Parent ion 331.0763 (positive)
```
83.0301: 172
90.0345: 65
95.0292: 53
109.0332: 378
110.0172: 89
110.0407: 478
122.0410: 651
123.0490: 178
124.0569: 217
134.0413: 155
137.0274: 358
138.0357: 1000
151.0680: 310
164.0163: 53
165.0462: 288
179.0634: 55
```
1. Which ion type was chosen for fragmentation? [M+H]+
2. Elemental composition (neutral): C13H15FN2O5S
3. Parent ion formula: C13H16FN2O5S+
4. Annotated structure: CS(=O)(=O)Nc1ccc(F)cc1C(=O)NC1CC(C(=O)O)C1
5. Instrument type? Bruker timsTOF Pro 2
6. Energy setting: 60 eV
7. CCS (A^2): 170.8
